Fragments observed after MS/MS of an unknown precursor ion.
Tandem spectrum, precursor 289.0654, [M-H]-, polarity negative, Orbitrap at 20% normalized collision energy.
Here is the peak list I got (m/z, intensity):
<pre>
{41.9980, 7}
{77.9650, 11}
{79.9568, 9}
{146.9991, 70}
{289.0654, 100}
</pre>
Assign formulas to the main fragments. 146.9991 C4H5NO3S-, 79.9568 O3S-, 77.9650 NO2S-, 41.9980 CNO-. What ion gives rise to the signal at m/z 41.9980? CNO-. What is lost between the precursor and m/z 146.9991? C10H8N. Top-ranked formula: C14H14N2O3S. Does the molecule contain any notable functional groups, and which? amide, sulfonamide, benzene ring, pyridine. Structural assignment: O=C(NS(=O)(=O)Cc1cccc2cccnc12)C1CC1.
